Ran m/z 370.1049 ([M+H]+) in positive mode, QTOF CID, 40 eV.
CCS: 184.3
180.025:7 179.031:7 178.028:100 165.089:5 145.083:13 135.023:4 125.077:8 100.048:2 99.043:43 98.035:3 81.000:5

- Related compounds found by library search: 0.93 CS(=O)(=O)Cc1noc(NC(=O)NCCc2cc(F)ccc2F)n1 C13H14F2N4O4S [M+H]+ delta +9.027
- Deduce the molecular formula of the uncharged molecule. C13H18F3N3O4S
- Determine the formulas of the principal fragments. 165.089 C8H12F3+; 145.083 C8H11F2+; 135.023 C3H7N2O2S+; 125.077 C8H10F+; 81.000 CH5O2S+
- Functional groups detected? amide; sulfone; trifluoromethyl
- Resolved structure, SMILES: CS(=O)(=O)Cc1noc(NC(=O)CC2CCC(C(F)(F)F)CC2)n1
- Proposed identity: N-[3-(methanesulfonylmethyl)-1,2,4-oxadiazol-5-yl]-2-[4-(trifluoromethyl)cyclohexyl]acetamide
